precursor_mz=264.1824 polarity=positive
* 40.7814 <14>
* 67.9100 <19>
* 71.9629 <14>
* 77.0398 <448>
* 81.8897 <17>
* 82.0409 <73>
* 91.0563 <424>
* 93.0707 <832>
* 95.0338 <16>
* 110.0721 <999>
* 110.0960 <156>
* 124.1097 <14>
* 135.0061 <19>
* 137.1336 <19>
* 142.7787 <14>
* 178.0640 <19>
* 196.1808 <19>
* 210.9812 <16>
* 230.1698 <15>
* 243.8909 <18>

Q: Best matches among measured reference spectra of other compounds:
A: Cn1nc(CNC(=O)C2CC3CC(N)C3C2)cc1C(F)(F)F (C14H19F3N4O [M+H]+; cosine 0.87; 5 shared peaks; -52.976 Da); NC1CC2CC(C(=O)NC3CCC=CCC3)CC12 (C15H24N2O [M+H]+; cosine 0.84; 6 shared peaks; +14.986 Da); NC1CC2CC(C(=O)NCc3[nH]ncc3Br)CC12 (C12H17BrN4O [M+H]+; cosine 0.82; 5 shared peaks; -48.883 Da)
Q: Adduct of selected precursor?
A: [M+H]+
Q: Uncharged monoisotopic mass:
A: 263.1746
Q: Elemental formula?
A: C13H21N5O
Q: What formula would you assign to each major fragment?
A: 110.0721 C5H8N3+, 93.0707 C7H9+, 77.0398 C6H5+
Q: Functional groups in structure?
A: amide, primary amine
Q: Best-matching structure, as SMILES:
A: CCn1ncc(CNC(=O)C2CC3CC(N)C3C2)n1
Q: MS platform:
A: Bruker timsTOF Pro 2
Q: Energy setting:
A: 40 eV
